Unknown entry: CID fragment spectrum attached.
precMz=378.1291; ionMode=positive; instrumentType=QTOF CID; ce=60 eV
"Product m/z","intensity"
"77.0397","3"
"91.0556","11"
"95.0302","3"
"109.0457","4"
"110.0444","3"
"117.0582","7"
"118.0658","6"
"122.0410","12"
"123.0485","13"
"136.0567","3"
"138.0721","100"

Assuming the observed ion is [M+H]+, M is 378.1291 - 1.0073 = 377.1218 Da.
Exam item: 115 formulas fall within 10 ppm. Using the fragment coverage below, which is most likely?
C18H18ClF2N5 -0.1 ppm, 100%
C13H15F4N7O2 -1.4 ppm, 100%
C16H14F3N7O +1.7 ppm, 100%
C18H20FN3O3S +2.3 ppm, 100%
Tied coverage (C18H20FN3O3S / C18H18ClF2N5). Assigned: C18H20FN3O3S | +2.3 ppm | RDBE 10
Given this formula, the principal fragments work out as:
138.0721 C8H9FN+, loss of C10H12N2O3S
122.0410 C7H5FN+, loss of C11H16N2O3S
109.0457 C7H6F+, loss of C11H15N3O3S; fluorobenzyl
Portions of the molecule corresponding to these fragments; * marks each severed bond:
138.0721 *CN(C)c1ccccc1F
122.0410 *N(C)c1ccccc1F
Which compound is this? 1-{2-[(2-fluorophenyl)(methyl)amino]acetyl}-2-methyl-2,3-dihydro-1H-indole-5-sulfonamide, C18H20FN3O3S, SMILES CC1Cc2cc(S(N)(=O)=O)ccc2N1C(=O)CN(C)c1ccccc1F.
